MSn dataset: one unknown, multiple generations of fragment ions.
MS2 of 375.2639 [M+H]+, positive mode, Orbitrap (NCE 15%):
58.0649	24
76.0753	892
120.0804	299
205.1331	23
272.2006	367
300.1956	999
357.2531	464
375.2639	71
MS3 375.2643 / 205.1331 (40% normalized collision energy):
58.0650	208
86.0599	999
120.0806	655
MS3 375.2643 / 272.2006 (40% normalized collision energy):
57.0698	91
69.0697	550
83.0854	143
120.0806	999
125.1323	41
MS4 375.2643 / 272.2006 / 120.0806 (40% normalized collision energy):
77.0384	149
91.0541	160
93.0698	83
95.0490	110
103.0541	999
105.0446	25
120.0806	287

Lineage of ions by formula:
C22H35N2O3+, minus C10H18O2 gives C12H17N2O+
C22H35N2O3+, minus C4H9NO2 gives C18H26NO+, minus C10H16O gives C8H10N+
1. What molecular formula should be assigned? C22H34N2O3
2. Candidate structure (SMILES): CC(CO)NC(=O)C(Cc1ccccc1)NC(=O)C1CCC(C(C)C)CC1
